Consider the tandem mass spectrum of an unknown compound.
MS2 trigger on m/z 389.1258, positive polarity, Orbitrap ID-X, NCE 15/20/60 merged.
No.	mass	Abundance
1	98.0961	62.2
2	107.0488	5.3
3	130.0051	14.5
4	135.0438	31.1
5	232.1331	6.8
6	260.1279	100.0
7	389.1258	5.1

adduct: [M+H]+
formula: C20H21ClN2O4
smiles: O=C(C1COc2ccccc2O1)N1CCC(COc2ccncc2Cl)CC1
